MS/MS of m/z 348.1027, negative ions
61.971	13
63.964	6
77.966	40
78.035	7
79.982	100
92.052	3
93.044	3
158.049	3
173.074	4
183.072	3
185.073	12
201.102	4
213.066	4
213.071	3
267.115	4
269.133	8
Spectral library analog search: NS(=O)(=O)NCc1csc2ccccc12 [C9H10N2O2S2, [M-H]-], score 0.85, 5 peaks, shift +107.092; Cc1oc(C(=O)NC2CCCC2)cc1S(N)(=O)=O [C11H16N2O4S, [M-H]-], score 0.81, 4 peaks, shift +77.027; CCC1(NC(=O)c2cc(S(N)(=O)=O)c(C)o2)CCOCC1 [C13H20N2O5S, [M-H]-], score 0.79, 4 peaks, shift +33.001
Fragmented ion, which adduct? [M-H]-
Which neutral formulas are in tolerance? C16H25ClFNS2 (-0.3 ppm), C16H19N3O4S (+1.0 ppm), C12H22ClF2NO6 (-1.1 ppm); 84 CHNOPSFCl formulas within 10 ppm
Assigned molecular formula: C16H19N3O4S
Neutral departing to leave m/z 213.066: C4H9NO2S
Anyone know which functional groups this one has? amide; sulfonamide; pyridine; furan
Molecular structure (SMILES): NS(=O)(=O)c1cc(C(=O)N2CCCCCC2c2ccncc2)co1
MS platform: Bruker timsTOF Pro 2
Energy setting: 40 eV
Collision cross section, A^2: 186.9
